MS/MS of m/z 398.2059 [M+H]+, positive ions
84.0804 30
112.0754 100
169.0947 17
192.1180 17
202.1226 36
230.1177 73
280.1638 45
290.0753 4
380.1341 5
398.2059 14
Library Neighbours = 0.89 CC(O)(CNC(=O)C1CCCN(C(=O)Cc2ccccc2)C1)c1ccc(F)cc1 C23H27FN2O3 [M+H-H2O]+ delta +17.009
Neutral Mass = 397.1977
Candidate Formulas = C14H31N5O6S (-2.2 ppm), C20H26F3N3O2 (+2.3 ppm), C20H29F2N3OS (-3.3 ppm), C18H37ClNO2PS (+3.8 ppm); 36 CHNOPSFCl formulas within 5 ppm
Formula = C20H26F3N3O2
Fragments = 280.1638 C12H21F3N3O+; 230.1177 C14H16NO2+; 112.0754 C6H10NO+
Diagnostic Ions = 84.0804 = tetrahydropyridinium (piperidine type)
Smiles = O=C(Cc1ccccc1)N1CCCC(C(=O)N2CCN(CC(F)(F)F)CC2)C1
Instrument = Orbitrap ID-X
Collision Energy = NCE 30
